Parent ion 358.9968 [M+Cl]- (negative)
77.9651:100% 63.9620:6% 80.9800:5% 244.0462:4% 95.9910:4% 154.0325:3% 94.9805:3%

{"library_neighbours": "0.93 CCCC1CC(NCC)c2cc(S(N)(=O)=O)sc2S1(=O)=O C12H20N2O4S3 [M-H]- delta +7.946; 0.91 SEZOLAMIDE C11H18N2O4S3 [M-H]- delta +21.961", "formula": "C10H16N2O4S3", "fragments": "244.0462 C10H14NO2S2-; 80.9800 C4HS-; 77.9651 NO2S-; 63.9620 O2S-", "groups": "sulfone, secondary amine, sulfonamide, thiophene", "smiles": "CCNC1CC(C)S(=O)(=O)c2sc(S(N)(=O)=O)cc21", "name": "dorzolamide", "instrument": "Orbitrap ID-X", "collision_energy": "60% (normalized)"}
